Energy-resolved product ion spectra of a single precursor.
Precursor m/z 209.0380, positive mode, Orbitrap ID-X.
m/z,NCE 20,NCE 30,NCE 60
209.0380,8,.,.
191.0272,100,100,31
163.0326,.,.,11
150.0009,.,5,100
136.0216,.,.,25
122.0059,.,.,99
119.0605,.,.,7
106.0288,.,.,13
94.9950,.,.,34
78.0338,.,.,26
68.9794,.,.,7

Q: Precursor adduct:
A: [M+H]+
Q: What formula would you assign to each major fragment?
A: 191.0272 C9H7N2OS+, 163.0326 C8H7N2S+, 78.0338 C5H4N+
Q: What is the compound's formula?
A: C9H8N2O2S
Q: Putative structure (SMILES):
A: Cc1nc(-c2c[nH]cc2C(=O)O)cs1
